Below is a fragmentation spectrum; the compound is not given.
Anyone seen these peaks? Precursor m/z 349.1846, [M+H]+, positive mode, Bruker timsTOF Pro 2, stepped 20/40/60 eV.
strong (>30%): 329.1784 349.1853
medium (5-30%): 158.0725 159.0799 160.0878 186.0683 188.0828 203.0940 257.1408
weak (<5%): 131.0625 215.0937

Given [M+H]+, one obtains M = 349.1846 - 1.0073 = 348.1773 Da.
Tolerance 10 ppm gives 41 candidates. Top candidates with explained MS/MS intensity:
C16H27F2N2O2P -1.4 ppm, 91%
C17H27ClF2N2O -1.9 ppm, 91%
C18H22F2N4O +3.3 ppm, 100%
Most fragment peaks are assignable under C18H22F2N4O, so it is kept (+3.3 ppm, RDBE 9).
Explained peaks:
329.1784 C18H22FN4O+, loss of hydrogen fluoride (FH)
257.1408 C14H17N4O+, loss of C4H6F2
203.0940 C10H11N4O+, loss of C8H12F2
188.0828 C10H10N3O+, loss of C8H13F2N
186.0683 C10H8N3O+, loss of C8H15F2N
Substructure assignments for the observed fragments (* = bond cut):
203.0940 *NC(=O)c1cncc(-c2cnn(C)c2)c1
188.0828 *C(=O)c1cncc(-c2cnn(C)c2)c1
186.0683 *C(=O)c1cncc(-c2cnn(C)c2)c1
Identified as N-[2-(4,4-difluorocyclohexyl)ethyl]-5-(1-methyl-1H-pyrazol-4-yl)pyridine-3-carboxamide (C18H22F2N4O); SMILES: Cn1cc(-c2cncc(C(=O)NCCC3CCC(F)(F)CC3)c2)cn1
